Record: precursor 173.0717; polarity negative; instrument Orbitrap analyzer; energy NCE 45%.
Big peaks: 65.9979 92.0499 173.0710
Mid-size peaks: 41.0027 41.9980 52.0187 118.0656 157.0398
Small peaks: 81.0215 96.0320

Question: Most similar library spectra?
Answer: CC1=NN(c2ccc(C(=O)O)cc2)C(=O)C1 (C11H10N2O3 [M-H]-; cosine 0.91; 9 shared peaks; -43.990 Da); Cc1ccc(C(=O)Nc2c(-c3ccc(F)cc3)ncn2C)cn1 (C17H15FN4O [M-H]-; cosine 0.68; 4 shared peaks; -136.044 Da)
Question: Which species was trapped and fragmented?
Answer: [M-H]-
Question: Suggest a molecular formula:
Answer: C10H10N2O
Question: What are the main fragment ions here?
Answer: 157.0398 C9H5N2O-; 118.0656 C8H8N-; 96.0320 C4H4N2O-; 92.0499 C6H6N-; 65.9979 C3NO-; 52.0187 C3H2N-; 41.9980 CNO-; 41.0027 C2HO-
Question: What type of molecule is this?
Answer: Azolines / Pyrazolines
Question: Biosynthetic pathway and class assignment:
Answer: Alkaloids > Anthranilic acid alkaloids
Question: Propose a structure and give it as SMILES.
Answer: CC1=NN(c2ccccc2)C(=O)C1
Question: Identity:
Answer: edaravone
Question: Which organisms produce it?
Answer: Homo sapiens
